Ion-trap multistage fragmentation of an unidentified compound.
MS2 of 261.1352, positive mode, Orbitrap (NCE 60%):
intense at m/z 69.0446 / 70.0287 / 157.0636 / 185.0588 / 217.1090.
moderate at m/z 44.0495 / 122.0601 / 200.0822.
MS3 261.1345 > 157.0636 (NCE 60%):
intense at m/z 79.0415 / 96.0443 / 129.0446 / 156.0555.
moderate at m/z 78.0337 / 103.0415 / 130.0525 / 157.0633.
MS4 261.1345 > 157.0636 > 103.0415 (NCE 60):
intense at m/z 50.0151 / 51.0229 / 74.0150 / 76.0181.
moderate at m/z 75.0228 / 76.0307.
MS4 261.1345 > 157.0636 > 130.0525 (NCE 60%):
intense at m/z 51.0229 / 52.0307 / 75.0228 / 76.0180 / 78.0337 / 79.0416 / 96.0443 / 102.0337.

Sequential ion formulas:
C13H17N4O2+ -(C4H10NO2)-> C9H7N3+ -(C2H2N2)-> C7H5N+
C13H17N4O2+ -(C4H10NO2)-> C9H7N3+ -(CHN)-> C8H6N2+
Anyone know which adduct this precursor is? [M+H]+. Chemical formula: C13H16N4O2. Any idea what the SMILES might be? COc1ccc(Nc2nccc(NCCO)n2)cc1. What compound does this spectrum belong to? Cardiogenol C.
